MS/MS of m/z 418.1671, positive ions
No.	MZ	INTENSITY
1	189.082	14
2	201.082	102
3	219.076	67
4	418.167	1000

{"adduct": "[M+H]+", "formula": "C23H20FN5O2", "precursor_ion": "C23H21FN5O2+", "fragments": "201.082 C12H10FN2+", "smiles": "Cc1c[nH]c(=O)n1-c1cccc(C(=O)N2CCc3c(ncn3-c3ccc(F)cc3)C2)c1", "instrument": "Orbitrap ID-X", "collision_energy": "NCE 20"}
